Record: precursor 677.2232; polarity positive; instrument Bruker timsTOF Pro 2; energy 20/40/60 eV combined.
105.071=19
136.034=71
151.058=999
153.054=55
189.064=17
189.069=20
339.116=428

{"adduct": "[2M+H]+", "formula": "C19H18N2O2S", "fragments": "339.116 C19H19N2O2S+, 151.058 C9H11S+", "smiles": "CSCC(NC(=O)c1cc2ccccc2c(=O)[nH]1)c1ccccc1"}
